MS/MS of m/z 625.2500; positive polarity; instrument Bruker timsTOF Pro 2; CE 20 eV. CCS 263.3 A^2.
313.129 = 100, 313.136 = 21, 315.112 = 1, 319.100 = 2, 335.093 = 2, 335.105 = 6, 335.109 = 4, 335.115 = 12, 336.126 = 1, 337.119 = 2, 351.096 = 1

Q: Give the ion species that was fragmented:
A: [2M+H]+
Q: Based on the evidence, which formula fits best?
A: C16H16N4O3
